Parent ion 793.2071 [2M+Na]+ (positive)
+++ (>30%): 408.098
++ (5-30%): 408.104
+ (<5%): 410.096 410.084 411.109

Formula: C19H19N3O4S
Instrument: Bruker timsTOF Pro 2
Collision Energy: 20 eV
Ccs: 262.6
